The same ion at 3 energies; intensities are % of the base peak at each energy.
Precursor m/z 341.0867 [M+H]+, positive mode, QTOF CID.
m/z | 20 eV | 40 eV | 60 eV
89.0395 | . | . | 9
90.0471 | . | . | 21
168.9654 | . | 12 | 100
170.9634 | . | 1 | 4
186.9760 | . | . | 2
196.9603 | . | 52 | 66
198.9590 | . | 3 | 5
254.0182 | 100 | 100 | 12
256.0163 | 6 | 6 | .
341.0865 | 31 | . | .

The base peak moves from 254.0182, C11H13BrNO+, at the lowest energy to 168.9654, C7H6Br+, at the highest.
Write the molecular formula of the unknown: C15H21BrN2O2
What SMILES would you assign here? Cc1cc(Br)cc(C(=O)N(C)CCN2CCOCC2)c1
